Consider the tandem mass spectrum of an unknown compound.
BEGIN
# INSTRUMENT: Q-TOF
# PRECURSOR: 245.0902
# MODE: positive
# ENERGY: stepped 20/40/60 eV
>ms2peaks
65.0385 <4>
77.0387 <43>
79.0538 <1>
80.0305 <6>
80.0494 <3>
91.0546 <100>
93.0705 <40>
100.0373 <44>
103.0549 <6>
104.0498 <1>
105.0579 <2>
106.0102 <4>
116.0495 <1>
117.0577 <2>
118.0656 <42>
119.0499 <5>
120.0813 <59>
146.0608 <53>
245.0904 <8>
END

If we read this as [M+H-CH3OH]+, the neutral should be 245.0902 + 31.0189 = 276.1091 Da.
Searched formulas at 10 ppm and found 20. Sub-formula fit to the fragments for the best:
C12H15F3N2O2 +2.1 ppm, 100%
C8H17N6O3P -3.0 ppm, 86%
C9H17ClN6O2 -3.7 ppm, 86%
C14H16N2O4 -6.8 ppm, 87%
The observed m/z 80.0305 matches C2H4F2N+, which is contained in C12H15F3N2O2 and absent from C14H16N2O4.
Fragments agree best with C12H15F3N2O2, which has 5 rings plus double bonds and a +2.1 ppm error.
Reading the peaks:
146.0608 C9H8NO+, loss of C2H4F3N
120.0813 C8H10N+, loss of C3H2F3NO
119.0499 C8H7O+, loss of C3H5F3N2
118.0656 C8H8N+, loss of C3H4F3NO
106.0102 C3H2F2NO+, loss of C8H10FN
100.0373 C2H5F3N+, loss of C9H7NO
91.0546 C7H7+, loss of C4H5F3N2O; benzyl/tropylium
80.0305 C2H4F2N+, loss of C9H8FNO
77.0387 C6H5+, loss of C5H7F3N2O; phenyl
Here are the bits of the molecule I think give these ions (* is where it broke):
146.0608 *Cc1ccc(CNC(*)=O)cc1
120.0813 *Cc1ccc(CN*)cc1
119.0499 *c1ccc(COC)cc1
118.0656 *Cc1ccc(CN*)cc1
Verdict: COCc1ccc(CNC(=O)NCC(F)(F)F)cc1 (formula C12H15F3N2O2).
